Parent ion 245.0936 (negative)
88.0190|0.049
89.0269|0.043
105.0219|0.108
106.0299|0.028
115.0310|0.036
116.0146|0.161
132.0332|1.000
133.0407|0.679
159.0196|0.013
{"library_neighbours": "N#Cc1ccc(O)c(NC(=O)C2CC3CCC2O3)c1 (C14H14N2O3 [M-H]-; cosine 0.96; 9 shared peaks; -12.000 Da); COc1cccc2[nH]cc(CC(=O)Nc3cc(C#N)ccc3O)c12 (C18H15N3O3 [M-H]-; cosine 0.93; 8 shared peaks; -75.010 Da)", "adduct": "[M-H]-", "formula": "C13H14N2O3", "fragments": "133.0407 C7H5N2O-; 132.0332 C7H4N2O-; 116.0146 C7H2NO-; 105.0219 C6H3NO-; 88.0190 C6H2N-", "smiles": "N#Cc1ccc(O)c(NC(=O)CC2CCCO2)c1", "instrument": "Bruker timsTOF Pro 2", "collision_energy": "60 eV", "ccs": "158.8"}
